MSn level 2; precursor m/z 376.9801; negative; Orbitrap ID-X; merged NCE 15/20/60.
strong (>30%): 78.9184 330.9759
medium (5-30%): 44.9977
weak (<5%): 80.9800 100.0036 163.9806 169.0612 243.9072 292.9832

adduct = [M+HCOO]-
neutral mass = 331.9830
formula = C11H13BrN2O3S
fragments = 330.9759 C11H12BrN2O3S-; 243.9072 C7H3BrNO2S-; 169.0612 C7H9N2O3-; 78.9184 Br-
smiles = C(NC(=O)c1csc(Br)c1)C(=O)N1CCOCC1
